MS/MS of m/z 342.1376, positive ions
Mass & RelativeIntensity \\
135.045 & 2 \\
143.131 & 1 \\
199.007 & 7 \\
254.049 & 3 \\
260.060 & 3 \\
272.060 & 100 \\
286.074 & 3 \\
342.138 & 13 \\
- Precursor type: [M+H]+
- Formula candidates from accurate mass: C16H23NO5S (+1.8 ppm), C14H20FN5O2S (-5.4 ppm), C14H20ClF4N3 (+6.3 ppm), C9H15F4N9O (-9.5 ppm); 53 CHNOPSFCl formulas within 10 ppm
- Which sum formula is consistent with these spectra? C16H23NO5S
- Which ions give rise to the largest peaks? 272.060 C11H14NO5S+; 260.060 C10H14NO5S+; 199.007 C8H7O4S+
- Neutral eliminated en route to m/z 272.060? C5H10
- Suggested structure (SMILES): CC(C)(C)C1CN(S(=O)(=O)c2cccc3c2OCCO3)CCO1
- Instrument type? Bruker timsTOF Pro 2
- Energy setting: 20 eV
- CCS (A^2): 175.0
